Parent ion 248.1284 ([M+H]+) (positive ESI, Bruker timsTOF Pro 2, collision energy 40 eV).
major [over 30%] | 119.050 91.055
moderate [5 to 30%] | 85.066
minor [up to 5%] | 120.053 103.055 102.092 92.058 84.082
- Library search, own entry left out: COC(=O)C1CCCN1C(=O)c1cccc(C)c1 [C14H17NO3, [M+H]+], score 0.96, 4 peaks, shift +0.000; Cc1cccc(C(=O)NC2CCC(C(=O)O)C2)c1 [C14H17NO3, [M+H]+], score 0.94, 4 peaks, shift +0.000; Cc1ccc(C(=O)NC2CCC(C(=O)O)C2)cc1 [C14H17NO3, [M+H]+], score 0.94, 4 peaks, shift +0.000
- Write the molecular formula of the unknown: C14H17NO3
- Structure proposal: c1cccc2c1CC(C(=O)NCC1CCCO1)O2
